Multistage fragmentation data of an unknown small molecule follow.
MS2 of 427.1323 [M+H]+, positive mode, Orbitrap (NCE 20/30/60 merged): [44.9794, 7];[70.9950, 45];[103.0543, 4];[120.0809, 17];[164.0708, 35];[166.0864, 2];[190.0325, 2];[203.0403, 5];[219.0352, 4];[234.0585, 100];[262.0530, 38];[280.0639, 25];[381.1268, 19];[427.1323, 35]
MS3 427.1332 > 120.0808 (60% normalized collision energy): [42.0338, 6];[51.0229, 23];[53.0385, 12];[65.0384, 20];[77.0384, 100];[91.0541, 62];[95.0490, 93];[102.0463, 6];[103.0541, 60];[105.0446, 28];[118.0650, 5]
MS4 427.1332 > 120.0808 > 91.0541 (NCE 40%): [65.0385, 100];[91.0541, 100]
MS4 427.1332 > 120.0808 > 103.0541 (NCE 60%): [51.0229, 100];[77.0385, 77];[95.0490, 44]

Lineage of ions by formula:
C22H23N2O5S+ -(C14H13NO5S)-> C8H10N+ -(CH3N)-> C7H7+
C22H23N2O5S+ -(C14H13NO5S)-> C8H10N+ -(H3N)-> C8H7+
Elemental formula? C22H22N2O5S. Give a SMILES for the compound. COc1cccc(-c2nc(CC(=O)NC(Cc3ccccc3)C(=O)O)cs2)c1OC.
